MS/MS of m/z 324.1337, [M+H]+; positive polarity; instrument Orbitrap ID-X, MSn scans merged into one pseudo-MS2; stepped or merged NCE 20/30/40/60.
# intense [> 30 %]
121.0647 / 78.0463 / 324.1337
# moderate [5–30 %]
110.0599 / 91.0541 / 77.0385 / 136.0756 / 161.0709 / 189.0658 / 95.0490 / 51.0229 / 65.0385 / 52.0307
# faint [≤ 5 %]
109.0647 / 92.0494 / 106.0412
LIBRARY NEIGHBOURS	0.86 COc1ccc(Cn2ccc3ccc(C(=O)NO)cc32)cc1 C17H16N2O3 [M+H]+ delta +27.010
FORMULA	C18H17N3O3
SMILES	c1(OC)ccc(CNC(=O)c2cnc3ccc(C)cn3c2=O)cc1
